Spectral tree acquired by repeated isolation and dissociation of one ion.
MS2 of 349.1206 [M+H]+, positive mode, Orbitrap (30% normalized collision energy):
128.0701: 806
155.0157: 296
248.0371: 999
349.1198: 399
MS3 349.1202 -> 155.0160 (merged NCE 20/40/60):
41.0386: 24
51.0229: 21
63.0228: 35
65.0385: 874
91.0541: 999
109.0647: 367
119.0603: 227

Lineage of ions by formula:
C17H21N2O4S+ -(C10H14N2O2)-> C7H7O2S+
- Neutral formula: C17H20N2O4S
- Suggested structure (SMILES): Cc1ccc(S(=O)(=O)n2ccc(C(=O)N3CCC(CO)C3)c2)cc1
